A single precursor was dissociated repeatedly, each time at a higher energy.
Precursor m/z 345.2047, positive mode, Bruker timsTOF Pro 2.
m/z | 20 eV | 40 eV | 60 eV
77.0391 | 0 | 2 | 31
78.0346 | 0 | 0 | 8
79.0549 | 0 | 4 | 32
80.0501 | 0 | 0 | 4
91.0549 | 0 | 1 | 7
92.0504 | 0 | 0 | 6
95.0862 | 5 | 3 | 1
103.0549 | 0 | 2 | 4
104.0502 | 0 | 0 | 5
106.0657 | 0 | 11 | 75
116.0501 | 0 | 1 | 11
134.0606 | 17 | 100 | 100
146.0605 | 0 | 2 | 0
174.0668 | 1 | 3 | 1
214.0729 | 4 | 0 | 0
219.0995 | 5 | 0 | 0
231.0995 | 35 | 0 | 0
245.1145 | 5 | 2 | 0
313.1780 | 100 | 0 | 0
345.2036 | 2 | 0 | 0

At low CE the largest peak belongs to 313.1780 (C16H21N6O+); by high CE, 134.0606 (C8H8NO+) is largest.
{"adduct": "[M+H]+", "fragments": "313.1780 C16H21N6O+, 231.0995 C10H11N6O+, 134.0606 C8H8NO+, 116.0501 C8H6N+, 106.0657 C7H8N+, 79.0549 C6H7+, 77.0391 C6H5+", "formula": "C17H24N6O2", "smiles": "COC1(C)CCCN(c2nnnn2Cc2cccc(C(N)=O)c2)CC1"}
